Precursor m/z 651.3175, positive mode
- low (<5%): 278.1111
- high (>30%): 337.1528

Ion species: [2M+Na]+. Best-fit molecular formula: C18H22N2O3. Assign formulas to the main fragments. 337.1528 C18H22N2NaO3+. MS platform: Bruker timsTOF Pro 2. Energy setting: 40 eV. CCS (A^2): 253.1.
